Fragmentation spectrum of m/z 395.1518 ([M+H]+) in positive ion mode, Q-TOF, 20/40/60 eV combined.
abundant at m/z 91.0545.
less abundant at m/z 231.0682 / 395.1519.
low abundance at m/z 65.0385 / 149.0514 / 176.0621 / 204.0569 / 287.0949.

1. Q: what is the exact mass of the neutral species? 394.1441
2. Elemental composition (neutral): C21H19FN4O3
3. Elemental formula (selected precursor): C21H20FN4O3+
4. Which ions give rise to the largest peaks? 231.0682 C11H8FN4O+; 91.0545 C7H7+
5. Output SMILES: O=c1c2cnn(-c3ccc(F)cc3)c2ncn1CC(O)COCc1ccccc1
